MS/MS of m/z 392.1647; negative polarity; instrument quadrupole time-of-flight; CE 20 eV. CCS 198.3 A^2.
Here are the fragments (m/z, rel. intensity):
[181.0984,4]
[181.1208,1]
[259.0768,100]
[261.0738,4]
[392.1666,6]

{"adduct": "[M-H]-", "neutral_mass": "393.1722", "precursor_ion": "C19H26N3O4S-", "formula": "C19H27N3O4S", "rdbe": "8", "smiles": "Cc1cccc(N2CC(C(=O)NC3CCN(S(C)(=O)=O)CC3)CC2=O)c1C"}
